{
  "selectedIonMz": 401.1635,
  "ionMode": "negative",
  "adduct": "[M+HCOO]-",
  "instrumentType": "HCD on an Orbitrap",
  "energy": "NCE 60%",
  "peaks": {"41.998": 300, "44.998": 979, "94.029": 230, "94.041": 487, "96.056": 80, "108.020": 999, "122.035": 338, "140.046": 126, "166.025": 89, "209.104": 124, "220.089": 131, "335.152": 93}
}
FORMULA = C16H22F2N4O3
DIAGNOSTIC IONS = 41.998 = cyanate
SMILES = O=C(Nc1ccn(CC(=O)N2CCOCC2)n1)C1CCC(F)(F)CC1
